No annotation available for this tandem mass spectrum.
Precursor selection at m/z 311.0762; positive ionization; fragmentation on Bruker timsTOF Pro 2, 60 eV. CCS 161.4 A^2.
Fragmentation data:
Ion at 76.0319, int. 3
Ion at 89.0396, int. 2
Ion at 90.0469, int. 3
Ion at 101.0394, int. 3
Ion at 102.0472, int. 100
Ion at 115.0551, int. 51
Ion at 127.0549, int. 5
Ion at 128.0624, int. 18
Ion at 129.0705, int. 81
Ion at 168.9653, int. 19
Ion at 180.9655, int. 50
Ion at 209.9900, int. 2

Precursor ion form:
[M+H]+
Which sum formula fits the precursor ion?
C14H20BrN2O+
What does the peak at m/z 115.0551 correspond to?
C9H7+
Based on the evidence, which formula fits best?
C14H19BrN2O
What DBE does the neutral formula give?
6
Deduced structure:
CC(N)C(=O)N(C)CC1(c2ccc(Br)cc2)CC1
